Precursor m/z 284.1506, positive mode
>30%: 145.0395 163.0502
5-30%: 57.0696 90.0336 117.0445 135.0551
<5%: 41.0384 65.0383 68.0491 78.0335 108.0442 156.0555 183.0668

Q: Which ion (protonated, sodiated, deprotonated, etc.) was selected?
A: [M+H]+
Q: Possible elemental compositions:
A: C15H17N5O (0.0 ppm), C7H19ClFN9 (-1.0 ppm), C12H18FN5O2 (-4.0 ppm); 8 CHNOPSFCl formulas within 5 ppm
Q: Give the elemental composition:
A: C15H17N5O
Q: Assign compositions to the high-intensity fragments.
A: 145.0395 C8H5N2O+; 135.0551 C7H7N2O+; 117.0445 C7H5N2+; 90.0336 C6H4N+; 57.0696 C4H9+
Q: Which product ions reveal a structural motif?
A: 57.0696 = butyl cation
Q: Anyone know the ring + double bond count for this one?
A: 10
Q: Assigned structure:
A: CC(C)Cn1cc(NC(=O)c2ncn3ccccc23)cn1
Q: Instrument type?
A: Orbitrap ID-X
Q: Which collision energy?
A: 60% (normalized)
